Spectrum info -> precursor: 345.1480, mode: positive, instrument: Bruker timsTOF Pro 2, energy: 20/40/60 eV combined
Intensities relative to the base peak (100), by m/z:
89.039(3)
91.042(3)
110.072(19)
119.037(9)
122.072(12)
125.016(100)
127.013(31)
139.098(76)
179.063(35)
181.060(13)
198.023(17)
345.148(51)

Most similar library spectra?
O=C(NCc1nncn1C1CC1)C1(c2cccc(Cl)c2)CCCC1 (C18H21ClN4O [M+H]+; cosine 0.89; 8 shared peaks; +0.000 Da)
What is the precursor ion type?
[M+H]+
Exact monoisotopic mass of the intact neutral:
344.1404
Possible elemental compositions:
C18H21ClN4O (+1.0 ppm), C15H22ClFN4O2 (-2.3 ppm), C14H29ClO5S (-4.9 ppm); 70 CHNOPSFCl formulas within 10 ppm
Based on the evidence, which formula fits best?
C18H21ClN4O
Double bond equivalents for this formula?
10
Any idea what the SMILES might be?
O=C(NCc1nncn1C1CC1)C1(c2ccc(Cl)cc2)CCCC1
